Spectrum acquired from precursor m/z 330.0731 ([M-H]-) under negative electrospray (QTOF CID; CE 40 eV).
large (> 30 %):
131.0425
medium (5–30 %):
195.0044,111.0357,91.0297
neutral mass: 331.0802
formula: C13H15F2N3O3S
fragments: 195.0044 C5H5F2N2O2S-, 131.0425 C5H5F2N2-, 111.0357 C5H4FN2-, 91.0297 C5H3N2-
smiles: CCc1ccc(O)c(NS(=O)(=O)c2cnn(CC(F)F)c2)c1
